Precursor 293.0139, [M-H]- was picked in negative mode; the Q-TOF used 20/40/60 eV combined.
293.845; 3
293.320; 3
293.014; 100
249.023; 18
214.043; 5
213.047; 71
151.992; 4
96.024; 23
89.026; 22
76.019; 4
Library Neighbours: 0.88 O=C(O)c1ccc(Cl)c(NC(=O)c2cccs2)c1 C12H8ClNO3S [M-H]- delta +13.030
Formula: C13H8ClFN2O3
Fragments: 249.023 C12H7ClFN2O-; 213.047 C12H6FN2O-; 96.024 C5H3FN-
Smiles: O=C(O)c1cc(Cl)cc(NC(=O)c2cncc(F)c2)c1
